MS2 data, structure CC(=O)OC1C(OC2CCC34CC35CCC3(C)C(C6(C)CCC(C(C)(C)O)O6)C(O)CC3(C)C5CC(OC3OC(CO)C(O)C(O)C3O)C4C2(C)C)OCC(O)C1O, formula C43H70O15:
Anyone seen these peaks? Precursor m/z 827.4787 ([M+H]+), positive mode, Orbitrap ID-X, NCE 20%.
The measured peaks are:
**Strong [above 30% of base peak]** 143.1066 / 157.0495 / 175.0603
**Medium [5-30%]** 97.0282 / 107.0853 / 115.0389 / 125.0959 / 141.1272
**Weak [below 5%]** 69.0333 / 71.0490 / 85.0282 / 97.1010 / 127.0388 / 437.3421
